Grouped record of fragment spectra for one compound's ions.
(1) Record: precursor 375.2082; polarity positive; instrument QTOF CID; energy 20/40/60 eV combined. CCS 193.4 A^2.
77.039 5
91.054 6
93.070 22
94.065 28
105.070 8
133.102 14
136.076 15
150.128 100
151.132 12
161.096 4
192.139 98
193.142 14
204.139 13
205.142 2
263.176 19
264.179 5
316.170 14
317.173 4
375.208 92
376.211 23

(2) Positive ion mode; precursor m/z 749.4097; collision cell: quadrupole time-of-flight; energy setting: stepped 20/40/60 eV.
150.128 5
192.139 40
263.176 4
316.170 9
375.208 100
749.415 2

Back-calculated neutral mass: 374.2009 from 375.2082 as [M+H]+, 374.2012 from 749.4097 as [2M+H]+.
{"formula": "C21H27FN2O3", "fragments": "from the [2M+H]+ precursor, 375.208 C21H28FN2O3+; 316.170 C19H23FNO2+; 263.176 C15H23N2O2+; 150.128 C10H16N+", "smiles": "CC(=O)NC12CC3CC(C1)CC(C(=O)NCCOc1ccccc1F)(C3)C2"}
